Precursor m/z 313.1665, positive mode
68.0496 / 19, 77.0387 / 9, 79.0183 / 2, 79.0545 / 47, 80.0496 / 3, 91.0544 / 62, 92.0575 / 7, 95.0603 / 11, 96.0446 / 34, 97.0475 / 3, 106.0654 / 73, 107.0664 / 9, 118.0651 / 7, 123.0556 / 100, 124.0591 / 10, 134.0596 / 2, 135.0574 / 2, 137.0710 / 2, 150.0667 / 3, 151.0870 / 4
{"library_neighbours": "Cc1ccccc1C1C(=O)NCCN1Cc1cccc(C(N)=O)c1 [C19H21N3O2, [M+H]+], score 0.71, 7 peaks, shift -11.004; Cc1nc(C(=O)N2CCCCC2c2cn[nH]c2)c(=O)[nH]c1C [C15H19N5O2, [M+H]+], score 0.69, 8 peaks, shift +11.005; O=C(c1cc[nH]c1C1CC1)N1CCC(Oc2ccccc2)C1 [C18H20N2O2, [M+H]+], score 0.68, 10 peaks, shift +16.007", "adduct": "[M+H]+", "formula": "C17H20N4O2", "fragments": "123.0556 C6H7N2O+, 106.0654 C7H8N+, 91.0544 C7H7+", "groups": "amide, tertiary amine, benzene ring, pyrimidine", "smiles": "CCOc1ncnc2c1CN(C(C(N)=O)c1ccccc1)CC2", "instrument": "Bruker timsTOF Pro 2", "collision_energy": "60 eV", "ccs": "172.9"}
